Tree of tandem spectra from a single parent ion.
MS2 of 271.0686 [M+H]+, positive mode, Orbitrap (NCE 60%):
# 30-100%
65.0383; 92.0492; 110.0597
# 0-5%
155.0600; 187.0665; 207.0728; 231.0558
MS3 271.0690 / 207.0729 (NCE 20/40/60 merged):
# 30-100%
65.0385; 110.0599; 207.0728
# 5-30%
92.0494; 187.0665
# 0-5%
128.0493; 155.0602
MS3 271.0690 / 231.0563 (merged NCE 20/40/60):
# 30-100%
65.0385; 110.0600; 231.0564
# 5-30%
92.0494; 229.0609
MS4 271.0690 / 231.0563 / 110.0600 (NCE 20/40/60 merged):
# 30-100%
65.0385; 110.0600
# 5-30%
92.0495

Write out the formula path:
C12H10F3N2O2+, minus CHFO2 gives C11H9F2N2+
C12H10F3N2O2+, minus F2H2 gives C12H8FN2O2+
formula: C12H9F3N2O2
smiles: c1ccc(Cn2cc(C(=O)O)c(C(F)(F)F)c2)nc1
name: 1-(pyridin-2-ylmethyl)-4-(trifluoromethyl)-1H-pyrrole-3-carboxylic acid
